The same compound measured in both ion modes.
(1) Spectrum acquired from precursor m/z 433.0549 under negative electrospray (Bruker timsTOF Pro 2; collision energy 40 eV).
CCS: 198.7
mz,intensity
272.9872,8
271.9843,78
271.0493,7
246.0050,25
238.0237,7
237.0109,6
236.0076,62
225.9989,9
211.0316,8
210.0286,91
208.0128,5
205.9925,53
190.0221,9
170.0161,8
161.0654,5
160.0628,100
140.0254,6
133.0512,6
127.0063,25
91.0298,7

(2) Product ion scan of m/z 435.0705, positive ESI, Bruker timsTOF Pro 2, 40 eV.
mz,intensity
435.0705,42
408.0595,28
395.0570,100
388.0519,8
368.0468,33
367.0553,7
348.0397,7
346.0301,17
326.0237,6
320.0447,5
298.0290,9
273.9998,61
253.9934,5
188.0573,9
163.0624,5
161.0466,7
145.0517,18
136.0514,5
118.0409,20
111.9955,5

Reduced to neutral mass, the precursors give 434.0622 from 433.0549 as [M-H]-; 434.0632 from 435.0705 as [M+H]+.
formula: C17H10ClF3N8O
fragments: from the [M-H]- precursor, 271.9843 C10H2ClF3N3O-, 236.0076 C10HF3N3O-, 210.0286 C9H3F3N3-, 205.9925 C9H2ClFN3-, 160.0628 C7H6N5-
smiles: O=C(Nc1ccc(-n2nccn2)nc1)c1cnn(-c2ncccc2Cl)c1C(F)(F)F
